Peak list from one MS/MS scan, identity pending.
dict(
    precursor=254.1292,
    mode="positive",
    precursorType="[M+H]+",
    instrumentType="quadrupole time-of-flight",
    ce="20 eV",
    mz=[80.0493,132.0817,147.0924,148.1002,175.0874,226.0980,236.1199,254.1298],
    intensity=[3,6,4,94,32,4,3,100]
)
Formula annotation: C15H15N3O
Which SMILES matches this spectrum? O=C(c1ccccn1)N1CCCC1c1ccncc1
Compound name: 4-[1-(pyridine-2-carbonyl)pyrrolidin-2-yl]pyridine
